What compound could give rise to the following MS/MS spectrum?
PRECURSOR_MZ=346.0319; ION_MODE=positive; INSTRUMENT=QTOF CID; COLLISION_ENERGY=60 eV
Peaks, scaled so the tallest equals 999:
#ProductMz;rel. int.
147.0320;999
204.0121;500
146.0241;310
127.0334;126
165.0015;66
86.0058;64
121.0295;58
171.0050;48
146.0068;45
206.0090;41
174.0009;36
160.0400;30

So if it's [M+H]+, the molecule itself is 346.0319 - 1.0073 = 345.0246 Da.
114 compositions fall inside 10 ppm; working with C15H11N3O3S2 (+1.3 ppm; RDBE 12).
My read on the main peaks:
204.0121 C10H6NO2S+, loss of C5H6N2OS
174.0009 C9H4NOS+, loss of C6H8N2O2S
146.0068 C8H4NS+, loss of C7H8N2O3S
121.0295 C7H5O2+, loss of C8H7N3OS2
86.0058 C3H4NS+, loss of C12H8N2O3S
Confirmed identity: 2-(1,3-dioxaindan-5-yl)-N-methyl-N-(1,3-thiazol-2-yl)-1,3-thiazole-5-carboxamide, C15H11N3O3S2, CN(C(=O)c1cnc(-c2ccc3c(c2)OCO3)s1)c1nccs1
